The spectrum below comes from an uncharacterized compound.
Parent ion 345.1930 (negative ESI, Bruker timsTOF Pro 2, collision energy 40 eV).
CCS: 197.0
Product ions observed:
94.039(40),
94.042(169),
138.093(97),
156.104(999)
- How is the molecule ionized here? [M-H]-
- Predicted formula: C18H26N4O3
- What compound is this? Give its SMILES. O=C(O)CCC1CCCCN1C(=O)C1CCN(c2cnccn2)CC1
- What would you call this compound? 3-{1-[1-(pyrazin-2-yl)piperidine-4-carbonyl]piperidin-2-yl}propanoic acid
